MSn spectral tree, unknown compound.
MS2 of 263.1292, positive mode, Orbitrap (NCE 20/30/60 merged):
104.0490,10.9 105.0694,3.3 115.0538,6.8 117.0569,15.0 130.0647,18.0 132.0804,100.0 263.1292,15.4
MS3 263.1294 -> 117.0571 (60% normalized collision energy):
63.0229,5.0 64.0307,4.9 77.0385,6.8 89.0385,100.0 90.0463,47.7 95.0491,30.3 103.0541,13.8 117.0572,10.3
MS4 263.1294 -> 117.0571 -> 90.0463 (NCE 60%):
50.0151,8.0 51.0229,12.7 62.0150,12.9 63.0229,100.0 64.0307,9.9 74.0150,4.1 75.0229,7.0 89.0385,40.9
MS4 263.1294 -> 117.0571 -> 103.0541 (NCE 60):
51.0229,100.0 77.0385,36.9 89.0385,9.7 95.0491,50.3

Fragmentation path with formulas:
C16H15N4+ -(C8H8N3)-> C8H7N+ -(CHN)-> C7H6+
C16H15N4+ -(C8H8N3)-> C8H7N+ -(N)-> C8H7+
Q: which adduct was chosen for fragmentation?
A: [M+H]+
Q: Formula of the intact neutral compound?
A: C16H14N4
Q: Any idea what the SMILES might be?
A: N#Cc1cccc(N2CCC=C(c3ccncc3)C2)n1
